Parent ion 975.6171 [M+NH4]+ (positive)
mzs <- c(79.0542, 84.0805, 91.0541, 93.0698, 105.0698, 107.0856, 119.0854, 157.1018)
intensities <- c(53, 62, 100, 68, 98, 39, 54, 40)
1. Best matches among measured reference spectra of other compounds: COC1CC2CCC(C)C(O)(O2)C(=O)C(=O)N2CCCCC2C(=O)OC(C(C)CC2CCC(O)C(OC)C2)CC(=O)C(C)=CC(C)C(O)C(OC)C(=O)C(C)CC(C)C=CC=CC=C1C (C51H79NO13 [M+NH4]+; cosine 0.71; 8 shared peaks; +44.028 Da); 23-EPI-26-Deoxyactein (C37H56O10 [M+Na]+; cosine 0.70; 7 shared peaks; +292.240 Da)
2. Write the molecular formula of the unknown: C53H83NO14
3. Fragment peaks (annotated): 84.0805 C5H10N+
4. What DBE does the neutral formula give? 13
5. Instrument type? Orbitrap ID-X
6. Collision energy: NCE 60
